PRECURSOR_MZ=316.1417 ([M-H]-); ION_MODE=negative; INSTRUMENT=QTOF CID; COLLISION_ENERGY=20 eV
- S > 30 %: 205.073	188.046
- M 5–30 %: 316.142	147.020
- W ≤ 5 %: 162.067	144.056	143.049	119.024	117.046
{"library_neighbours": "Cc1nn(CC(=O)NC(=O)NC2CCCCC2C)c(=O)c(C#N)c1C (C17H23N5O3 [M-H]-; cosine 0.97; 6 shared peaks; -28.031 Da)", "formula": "C15H19N5O3", "smiles": "Cc1nn(CC(=O)NC(=O)NC2CCCC2)c(=O)c(C#N)c1C"}
